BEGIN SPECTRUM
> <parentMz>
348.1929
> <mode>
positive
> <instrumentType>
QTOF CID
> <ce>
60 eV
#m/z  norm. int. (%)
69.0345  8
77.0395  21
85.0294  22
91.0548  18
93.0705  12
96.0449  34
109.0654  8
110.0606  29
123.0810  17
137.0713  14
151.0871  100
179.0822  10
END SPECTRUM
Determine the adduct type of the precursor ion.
[M+H]+
Provide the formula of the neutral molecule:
C18H25N3O4
For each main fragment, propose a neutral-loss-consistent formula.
151.0871 C8H11N2O+, 110.0606 C6H8NO+, 96.0449 C5H6NO+
Structure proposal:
CCc1ccc(C(COC)NC(=O)CCc2c(C)nc(C)[nH]c2=O)o1
